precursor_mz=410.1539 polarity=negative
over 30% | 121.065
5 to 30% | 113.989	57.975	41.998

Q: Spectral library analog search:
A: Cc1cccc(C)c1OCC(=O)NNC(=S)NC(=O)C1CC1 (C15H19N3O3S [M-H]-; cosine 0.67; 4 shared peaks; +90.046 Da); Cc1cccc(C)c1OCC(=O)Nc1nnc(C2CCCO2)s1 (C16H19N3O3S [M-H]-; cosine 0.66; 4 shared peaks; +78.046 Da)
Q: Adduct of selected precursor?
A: [M-H]-
Q: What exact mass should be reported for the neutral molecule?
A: 411.1617
Q: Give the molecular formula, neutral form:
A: C22H25N3O3S
Q: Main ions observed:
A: 57.975 CNS-, 41.998 CNO-
Q: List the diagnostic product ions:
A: 41.998 = cyanate
Q: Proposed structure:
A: Cc1cc(C)c(NC(=O)CSc2nnc(COc3c(C)cccc3C)o2)c(C)c1
Q: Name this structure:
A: 2-({5-[(2,6-dimethylphenoxy)methyl]-1,3,4-oxadiazol-2-yl}sulfanyl)-N-(2,4,6-trimethylphenyl)acetamide
Q: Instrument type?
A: Orbitrap ID-X
Q: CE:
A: 60% (normalized)
